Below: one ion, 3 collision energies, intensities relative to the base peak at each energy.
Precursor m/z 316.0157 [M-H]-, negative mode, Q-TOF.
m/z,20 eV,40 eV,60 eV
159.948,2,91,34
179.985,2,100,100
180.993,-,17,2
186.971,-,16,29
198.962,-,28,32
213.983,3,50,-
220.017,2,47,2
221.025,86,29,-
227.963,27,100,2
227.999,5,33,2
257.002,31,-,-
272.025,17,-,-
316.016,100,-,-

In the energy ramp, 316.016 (C13H12Cl2NO4-) starts as the base peak and 179.985 (C8H3ClNO2-) ends as it.
Annotate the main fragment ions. 272.025 C12H12Cl2NO2-; 257.002 C11H9Cl2NO2-; 227.999 C10H8Cl2NO-; 227.963 C9H4Cl2NO2-; 221.025 C11H8ClNO2-; 220.017 C11H7ClNO2-; 213.983 C9H6Cl2NO-; 198.962 C8H3Cl2NO-. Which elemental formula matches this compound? C13H13Cl2NO4. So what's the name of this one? 2-[N-cyclopropyl-1-(3,5-dichloro-4-methoxyphenyl)formamido]acetic acid. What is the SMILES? OC(=O)CN(C(=O)c1cc(Cl)c(OC)c(Cl)c1)C1CC1.
